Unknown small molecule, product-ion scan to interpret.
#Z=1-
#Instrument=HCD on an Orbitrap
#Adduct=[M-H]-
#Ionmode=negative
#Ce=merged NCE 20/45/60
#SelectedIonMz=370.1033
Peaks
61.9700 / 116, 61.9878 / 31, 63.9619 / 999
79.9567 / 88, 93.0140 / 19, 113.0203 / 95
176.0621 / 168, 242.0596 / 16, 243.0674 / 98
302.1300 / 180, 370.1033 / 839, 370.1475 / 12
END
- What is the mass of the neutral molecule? 371.1115
- Assign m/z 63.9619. O2S-
- Which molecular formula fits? C16H19F2N3O3S
- 2D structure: O=S(=O)(Cc1cc(F)ccc1F)Nc1cnn(CC2CCCCO2)c1
